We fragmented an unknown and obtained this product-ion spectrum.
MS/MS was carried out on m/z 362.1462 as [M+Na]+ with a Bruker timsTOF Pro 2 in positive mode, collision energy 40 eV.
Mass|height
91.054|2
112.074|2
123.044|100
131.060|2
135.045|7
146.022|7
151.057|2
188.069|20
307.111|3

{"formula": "C19H21N3O3", "name": "2,5-dimethyl-N-[phenyl(5-propyl-1,2,4-oxadiazol-3-yl)methyl]furan-3-carboxamide", "smiles": "c1cccc(C(NC(=O)c2cc(C)oc2C)c2noc(CCC)n2)c1"}
